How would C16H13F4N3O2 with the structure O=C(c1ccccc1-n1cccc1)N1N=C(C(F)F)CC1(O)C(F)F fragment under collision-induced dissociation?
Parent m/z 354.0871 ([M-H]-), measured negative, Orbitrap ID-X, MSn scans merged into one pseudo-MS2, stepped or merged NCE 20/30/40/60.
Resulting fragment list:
m/z 48.000/3 [C4-]; 49.008/14 [C4H-]; 66.035/12 [C4H4N-]; 69.014/3; 77.003/5; 97.009/5; 116.008/5; 117.016/17; 125.016/4; 142.066/2 [C10H8N-]; 145.022/4 [C5H3F2N2O-]; 147.018/7 [C5H2F3N2-]; 167.023/5 [C5H3F4N2-]; 182.072/2 [C11H8N3-]; 190.066/14; 206.061/4; 218.061/23; 286.068/100; 334.080/2 [C16H11F3N3O2-]; 354.086/9 [C16H12F4N3O2-].
